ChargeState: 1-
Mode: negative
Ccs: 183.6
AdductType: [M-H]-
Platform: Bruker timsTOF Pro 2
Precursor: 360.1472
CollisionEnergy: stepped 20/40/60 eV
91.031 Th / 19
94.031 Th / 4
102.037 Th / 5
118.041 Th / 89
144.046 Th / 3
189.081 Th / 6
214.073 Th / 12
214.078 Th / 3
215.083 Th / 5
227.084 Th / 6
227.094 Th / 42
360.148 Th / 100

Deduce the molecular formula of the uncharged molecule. C20H19N5O2
Structure, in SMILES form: CC(NC(=O)CCc1ncc(-c2ccccc2)o1)c1nnc2ccccn12
